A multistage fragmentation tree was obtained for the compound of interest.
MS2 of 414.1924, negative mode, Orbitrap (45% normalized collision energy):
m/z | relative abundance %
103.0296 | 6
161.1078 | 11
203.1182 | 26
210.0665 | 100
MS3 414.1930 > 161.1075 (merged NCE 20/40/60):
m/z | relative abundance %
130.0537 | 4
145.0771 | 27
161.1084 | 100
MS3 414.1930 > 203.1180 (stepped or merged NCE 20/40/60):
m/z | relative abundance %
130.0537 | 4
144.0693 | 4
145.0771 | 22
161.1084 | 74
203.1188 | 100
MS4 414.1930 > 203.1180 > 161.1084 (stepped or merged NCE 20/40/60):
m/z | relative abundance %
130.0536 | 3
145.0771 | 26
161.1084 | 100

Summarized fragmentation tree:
C24H24N5O2- -(C14H11N3O2)-> C10H13N2-
C24H24N5O2- -(C12H9N3O)-> C12H15N2O- -(C2H2O)-> C10H13N2-
1. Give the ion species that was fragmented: [M-H]-
2. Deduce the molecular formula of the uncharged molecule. C24H25N5O2
3. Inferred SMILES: CC(=O)N1CC(C)(C)c2ccc(NC(=O)c3cccnc3NCc3ccncc3)cc21
